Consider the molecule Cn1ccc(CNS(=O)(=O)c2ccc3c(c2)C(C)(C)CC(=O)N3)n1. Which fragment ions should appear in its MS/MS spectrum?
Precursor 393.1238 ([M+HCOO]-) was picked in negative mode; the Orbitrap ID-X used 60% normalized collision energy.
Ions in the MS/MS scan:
+++ 30-100%: 173.084 / 174.092 / 176.071 / 188.095 / 189.079. ++ 5-30%: 44.998 / 63.962 / 64.970 / 158.060 / 190.050 / 222.022 / 347.118.
